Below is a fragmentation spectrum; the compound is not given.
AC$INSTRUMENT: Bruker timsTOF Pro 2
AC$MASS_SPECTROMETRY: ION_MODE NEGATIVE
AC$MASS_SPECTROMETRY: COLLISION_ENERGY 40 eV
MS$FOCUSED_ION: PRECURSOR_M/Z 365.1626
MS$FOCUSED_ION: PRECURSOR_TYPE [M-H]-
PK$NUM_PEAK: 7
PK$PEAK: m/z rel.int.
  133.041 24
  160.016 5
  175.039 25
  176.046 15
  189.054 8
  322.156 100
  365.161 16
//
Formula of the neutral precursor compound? C20H22N4O3. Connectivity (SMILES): Cc1cc(C(=O)NCC(C)(C)Cc2ccccc2)nc2nc(O)[nH]c(=O)c12. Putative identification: N-(2,2-dimethyl-3-phenylpropyl)-2-hydroxy-5-methyl-4-oxo-3H,4H-pyrido[2,3-d]pyrimidine-7-carboxamide.
